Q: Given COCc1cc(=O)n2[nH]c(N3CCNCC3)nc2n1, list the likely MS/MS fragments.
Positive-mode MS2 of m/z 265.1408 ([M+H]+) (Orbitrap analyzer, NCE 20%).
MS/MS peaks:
265.1405 999
233.1145 180
